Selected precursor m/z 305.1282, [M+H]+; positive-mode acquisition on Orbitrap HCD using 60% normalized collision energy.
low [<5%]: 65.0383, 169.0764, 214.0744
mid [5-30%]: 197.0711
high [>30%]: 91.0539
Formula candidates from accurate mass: C11H17F5N2O2 (-0.3 ppm), C19H16N2O2 (-0.8 ppm), C10H22ClFN2O5 (+2.6 ppm); 22 CHNOPSFCl formulas within 5 ppm
Which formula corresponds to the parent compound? C19H16N2O2
Annotate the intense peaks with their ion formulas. 197.0711 C12H9N2O+, 91.0539 C7H7+
Class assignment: Benzopyrazoles / Indazoles
Identified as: yc-1
In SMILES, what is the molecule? OCc1ccc(-c2nn(Cc3ccccc3)c3ccccc23)o1
